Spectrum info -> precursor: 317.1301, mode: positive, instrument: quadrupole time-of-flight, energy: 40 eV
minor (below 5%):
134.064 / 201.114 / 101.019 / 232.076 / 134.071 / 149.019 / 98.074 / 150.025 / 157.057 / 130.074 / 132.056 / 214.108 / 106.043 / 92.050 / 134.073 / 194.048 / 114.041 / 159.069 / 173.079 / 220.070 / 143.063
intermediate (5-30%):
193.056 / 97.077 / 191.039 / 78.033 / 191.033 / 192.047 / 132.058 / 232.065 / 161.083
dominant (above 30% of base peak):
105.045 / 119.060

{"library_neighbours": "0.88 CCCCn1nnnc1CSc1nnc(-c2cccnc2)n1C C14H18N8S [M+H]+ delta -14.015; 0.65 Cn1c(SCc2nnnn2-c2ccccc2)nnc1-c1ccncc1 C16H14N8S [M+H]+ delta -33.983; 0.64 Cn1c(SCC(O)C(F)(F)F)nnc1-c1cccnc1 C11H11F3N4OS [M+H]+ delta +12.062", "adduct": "[M+H]+", "neutral_mass": "316.1219", "candidate_formulas": "C13H16N8S (+3.0 ppm), C16H22ClFO3 (-4.2 ppm), C12H26ClO5P (+6.9 ppm); 52 CHNOPSFCl formulas within 10 ppm", "formula": "C13H16N8S", "fragments": "193.056 C8H9N4S+, 192.047 C8H8N4S+, 191.039 C8H7N4S+, 161.083 C8H9N4+, 157.057 C5H9N4S+, 78.033 C5H4N+", "smiles": "CCCn1nnnc1CSc1nnc(-c2cccnc2)n1C", "name": "3-(4-methyl-5-{[(1-propyl-1H-1,2,3,4-tetrazol-5-yl)methyl]sulfanyl}-4H-1,2,4-triazol-3-yl)pyridine"}
